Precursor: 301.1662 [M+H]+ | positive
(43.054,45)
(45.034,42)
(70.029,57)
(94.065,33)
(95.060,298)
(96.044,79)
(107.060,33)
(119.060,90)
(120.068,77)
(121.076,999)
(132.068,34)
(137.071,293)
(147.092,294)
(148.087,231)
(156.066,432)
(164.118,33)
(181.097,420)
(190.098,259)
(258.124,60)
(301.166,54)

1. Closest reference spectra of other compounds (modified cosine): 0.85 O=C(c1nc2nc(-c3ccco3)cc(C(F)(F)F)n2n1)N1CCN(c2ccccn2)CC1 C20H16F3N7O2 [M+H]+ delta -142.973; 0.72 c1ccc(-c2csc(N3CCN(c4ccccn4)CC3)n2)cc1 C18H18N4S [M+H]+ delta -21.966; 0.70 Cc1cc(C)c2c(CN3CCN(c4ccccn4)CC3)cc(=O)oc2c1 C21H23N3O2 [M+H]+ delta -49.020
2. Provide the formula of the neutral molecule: C16H20N4O2
3. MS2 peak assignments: 181.097 C9H13N2O2+; 121.076 C7H9N2+; 95.060 C5H7N2+
4. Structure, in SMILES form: CC(C)c1cc(C(=O)N2CCN(c3ccccn3)CC2)no1
5. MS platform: Orbitrap ID-X
6. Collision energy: NCE 45
